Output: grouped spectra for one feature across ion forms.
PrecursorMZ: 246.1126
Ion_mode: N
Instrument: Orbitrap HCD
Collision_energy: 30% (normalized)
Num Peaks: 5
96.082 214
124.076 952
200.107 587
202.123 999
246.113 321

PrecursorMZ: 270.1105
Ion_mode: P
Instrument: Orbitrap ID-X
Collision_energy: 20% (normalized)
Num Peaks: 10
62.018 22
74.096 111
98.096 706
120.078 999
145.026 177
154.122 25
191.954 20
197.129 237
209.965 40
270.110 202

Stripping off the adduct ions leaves 247.1199 from 246.1126 as [M-H]-, 247.1213 from 270.1105 as [M+Na]+.
{"formula": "C14H17NO3", "fragments": "from the [M+Na]+ precursor, 120.078 C6H11NNa+; 98.096 C6H12N+", "smiles": "CC1(C(=O)O)CCCCN1C(=O)c1ccccc1"}
